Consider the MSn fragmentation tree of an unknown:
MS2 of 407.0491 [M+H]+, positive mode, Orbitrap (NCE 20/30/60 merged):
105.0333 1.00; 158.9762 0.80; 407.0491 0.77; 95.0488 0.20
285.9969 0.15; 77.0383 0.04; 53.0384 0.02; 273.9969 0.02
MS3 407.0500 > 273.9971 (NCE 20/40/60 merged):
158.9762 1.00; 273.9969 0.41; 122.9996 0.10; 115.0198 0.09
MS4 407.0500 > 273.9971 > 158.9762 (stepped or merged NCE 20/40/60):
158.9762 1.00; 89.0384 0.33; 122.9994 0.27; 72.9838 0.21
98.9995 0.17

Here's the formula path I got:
C18H17Cl2N4OS+ -(C8H7NO)-> C10H10Cl2N3S+ -(C3H5N3S)-> C7H5Cl2+
Formula	C18H16Cl2N4OS
Name	N-({5-[(3,4-dichlorobenzyl)sulfanyl]-4-methyl-4H-1,2,4-triazol-3-yl}methyl)benzamide
Smiles	Cn1c(CNC(=O)c2ccccc2)nnc1SCc1ccc(Cl)c(Cl)c1
